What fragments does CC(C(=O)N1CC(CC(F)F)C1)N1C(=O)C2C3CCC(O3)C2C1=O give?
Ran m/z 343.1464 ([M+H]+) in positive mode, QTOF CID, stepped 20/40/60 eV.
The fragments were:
79.054:13 95.049:6 97.065:6 107.050:5 122.078:11 123.045:4 176.071:6 194.082:100 222.077:10 343.147:85
Collision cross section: 175.3
